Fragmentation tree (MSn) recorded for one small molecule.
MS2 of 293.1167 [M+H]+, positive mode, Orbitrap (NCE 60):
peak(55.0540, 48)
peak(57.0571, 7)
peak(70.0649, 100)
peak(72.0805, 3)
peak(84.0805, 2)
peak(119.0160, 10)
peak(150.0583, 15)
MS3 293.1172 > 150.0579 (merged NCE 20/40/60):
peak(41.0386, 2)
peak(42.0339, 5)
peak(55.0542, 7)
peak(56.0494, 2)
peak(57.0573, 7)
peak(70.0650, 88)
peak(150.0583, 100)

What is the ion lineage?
C11H21N2O5S+ -(C6H9NO3)-> C5H12NO2S+
Molecular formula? C11H20N2O5S. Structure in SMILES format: CC(C)C(NC(=O)N(C)C1CCS(=O)(=O)C1)C(=O)O.
